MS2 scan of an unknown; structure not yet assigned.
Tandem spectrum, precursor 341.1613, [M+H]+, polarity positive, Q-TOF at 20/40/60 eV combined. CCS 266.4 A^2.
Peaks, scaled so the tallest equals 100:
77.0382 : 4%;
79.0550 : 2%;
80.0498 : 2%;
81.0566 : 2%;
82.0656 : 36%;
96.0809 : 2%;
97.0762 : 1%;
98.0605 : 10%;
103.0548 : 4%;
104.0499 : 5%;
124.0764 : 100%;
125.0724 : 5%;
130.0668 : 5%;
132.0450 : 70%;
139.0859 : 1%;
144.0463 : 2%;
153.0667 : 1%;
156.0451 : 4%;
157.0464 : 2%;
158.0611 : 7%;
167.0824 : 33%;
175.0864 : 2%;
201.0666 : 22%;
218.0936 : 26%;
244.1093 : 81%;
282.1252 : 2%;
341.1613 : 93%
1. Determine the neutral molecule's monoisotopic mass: 340.1535
2. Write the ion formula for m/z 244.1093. C13H14N3O2+
3. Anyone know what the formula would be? C18H20N4O3
4. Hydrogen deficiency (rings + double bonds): 11
5. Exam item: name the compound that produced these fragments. 3-(4-cyanophenoxy)-N-[1-(3,5-dimethyl-1,2-oxazol-4-yl)ethyl]azetidine-1-carboxamide
6. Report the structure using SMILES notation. Cc1noc(C)c1C(C)NC(=O)N1CC(Oc2ccc(C#N)cc2)C1
